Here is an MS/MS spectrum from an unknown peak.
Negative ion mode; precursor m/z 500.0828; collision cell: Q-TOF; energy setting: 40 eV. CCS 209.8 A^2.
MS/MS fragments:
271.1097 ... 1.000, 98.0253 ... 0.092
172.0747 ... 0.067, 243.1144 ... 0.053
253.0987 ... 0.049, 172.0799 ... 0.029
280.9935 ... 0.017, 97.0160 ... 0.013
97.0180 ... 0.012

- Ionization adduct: [M+HCOO]-
- So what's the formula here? C22H22BrN3O3
- Which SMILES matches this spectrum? CC(NC(=O)C1CC(=O)N(c2ccccc2Br)C1)c1ccc2c(c1)CCC(=O)N2
